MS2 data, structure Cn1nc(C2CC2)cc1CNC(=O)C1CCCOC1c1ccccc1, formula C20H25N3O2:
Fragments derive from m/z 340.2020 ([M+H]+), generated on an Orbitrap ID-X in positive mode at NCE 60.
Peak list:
(56.049 6), (67.054 15), (68.049 3), (79.054 3), (80.049 4), (91.054 14), (93.057 5), (94.065 52), (95.049 5), (95.060 8), (96.044 3), (106.065 3), (108.081 6), (117.070 5), (119.060 3), (120.068 5), (123.092 4), (135.092 100), (150.066 4), (178.098 5)
